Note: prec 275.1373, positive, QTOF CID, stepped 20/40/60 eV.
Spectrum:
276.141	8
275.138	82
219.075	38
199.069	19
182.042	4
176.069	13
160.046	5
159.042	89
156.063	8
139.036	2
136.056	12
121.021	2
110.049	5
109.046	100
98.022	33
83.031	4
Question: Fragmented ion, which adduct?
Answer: [M+H]+
Question: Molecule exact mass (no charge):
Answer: 274.1293
Question: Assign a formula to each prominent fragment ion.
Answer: 219.075 C9H10F3N2O+, 159.042 C8H6F3+, 98.022 C2H3F3N+
Question: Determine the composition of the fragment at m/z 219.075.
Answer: C9H10F3N2O+
Question: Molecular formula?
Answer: C13H17F3N2O
Question: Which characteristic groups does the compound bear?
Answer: urea; benzene ring; trifluoromethyl
Question: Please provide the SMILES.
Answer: CCC(C)NC(=O)NC(c1ccccc1)C(F)(F)F
